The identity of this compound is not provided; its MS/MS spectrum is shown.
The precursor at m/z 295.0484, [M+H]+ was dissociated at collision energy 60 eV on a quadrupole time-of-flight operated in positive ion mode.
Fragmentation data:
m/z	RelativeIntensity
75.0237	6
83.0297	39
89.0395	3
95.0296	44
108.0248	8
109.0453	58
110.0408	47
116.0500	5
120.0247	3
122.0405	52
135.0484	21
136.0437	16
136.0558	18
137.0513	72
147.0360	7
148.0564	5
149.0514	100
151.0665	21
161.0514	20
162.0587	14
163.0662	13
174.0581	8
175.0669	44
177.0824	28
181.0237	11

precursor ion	C12H12FN4S2+
formula	C12H11FN4S2
rdbe	9
smiles	CCn1c(CSc2nncs2)nc2cc(F)ccc21
